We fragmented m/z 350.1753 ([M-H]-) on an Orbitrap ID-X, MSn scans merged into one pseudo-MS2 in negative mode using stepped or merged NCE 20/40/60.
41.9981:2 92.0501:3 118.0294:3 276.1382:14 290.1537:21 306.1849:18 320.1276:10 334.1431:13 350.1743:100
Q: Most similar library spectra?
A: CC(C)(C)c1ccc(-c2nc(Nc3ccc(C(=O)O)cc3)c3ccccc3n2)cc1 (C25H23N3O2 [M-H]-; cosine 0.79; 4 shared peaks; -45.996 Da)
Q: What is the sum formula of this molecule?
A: C22H25NO3
Q: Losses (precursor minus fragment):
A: CO2 (carbon dioxide) to 306.1849
Q: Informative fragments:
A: 41.9981 = cyanate
Q: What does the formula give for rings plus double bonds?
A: 11
Q: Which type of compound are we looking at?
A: Anilides
Q: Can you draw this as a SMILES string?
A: c1cc(C(=O)O)ccc1NC(=O)c1ccc2c(c1)C(C)(C)CCC2(C)C
Q: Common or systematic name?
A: 4-{[(5,5,8,8-Tetramethyl-5,6,7,8-tetrahydronaphthalen-2-yl)carbonyl]amino}benzoic acid
